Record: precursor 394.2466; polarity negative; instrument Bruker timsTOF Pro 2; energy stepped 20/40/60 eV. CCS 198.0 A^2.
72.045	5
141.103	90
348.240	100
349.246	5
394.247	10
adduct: [M+HCOO]-
formula: C18H31N5O2
precursor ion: C19H32N5O4-
smiles: CNC(=O)C1CCCN(C(=O)NC(C)c2cn(C(C)(C)C)nc2C)C1
